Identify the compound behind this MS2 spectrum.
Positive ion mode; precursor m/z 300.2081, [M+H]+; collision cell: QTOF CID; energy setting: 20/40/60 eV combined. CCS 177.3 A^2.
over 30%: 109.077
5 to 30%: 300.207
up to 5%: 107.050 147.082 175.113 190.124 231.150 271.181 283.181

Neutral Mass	299.1998
Formula	C18H25N3O
Rdbe	8
Smiles	CCOc1ccc(C2CCCN2Cc2cc(C)nn2C)cc1
